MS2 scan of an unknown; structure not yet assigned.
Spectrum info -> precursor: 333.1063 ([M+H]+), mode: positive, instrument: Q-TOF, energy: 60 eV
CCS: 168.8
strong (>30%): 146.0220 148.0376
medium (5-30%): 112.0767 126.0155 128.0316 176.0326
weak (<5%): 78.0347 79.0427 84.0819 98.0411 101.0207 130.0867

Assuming [M+H]+, what neutral mass results? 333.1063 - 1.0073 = 332.0990 Da.
Of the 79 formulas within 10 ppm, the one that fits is C14H15F3N2O4 (+1.9 ppm, RDBE 7).
Assign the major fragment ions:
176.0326 C7H5F3NO+, loss of C7H11NO3
148.0376 C6H5F3N+, loss of C8H11NO4
146.0220 C6H3F3N+, loss of C8H13NO4
126.0155 C6H2F2N+, loss of C8H14FNO4
112.0767 C6H10NO+, loss of C8H6F3NO3
These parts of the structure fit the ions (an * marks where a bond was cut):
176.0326 *Cn1cccc(C(F)(F)F)c1=O
Verdict: 1-{2-[2-oxo-3-(trifluoromethyl)-1,2-dihydropyridin-1-yl]acetyl}piperidine-4-carboxylic acid, formula C14H15F3N2O4, SMILES O=C(O)C1CCN(C(=O)Cn2cccc(C(F)(F)F)c2=O)CC1.
